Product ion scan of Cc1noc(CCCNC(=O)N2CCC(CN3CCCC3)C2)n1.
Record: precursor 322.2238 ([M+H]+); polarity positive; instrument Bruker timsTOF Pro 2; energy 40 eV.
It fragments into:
strong (>30%): 84.0812 [C5H10N+] 155.1548 [C9H19N2+] 181.1347 [C10H17N2O+]
weak (<5%): 86.0967 [C5H12N+] 112.0765 [C6H10NO+] 168.0775 [C7H10N3O2+]
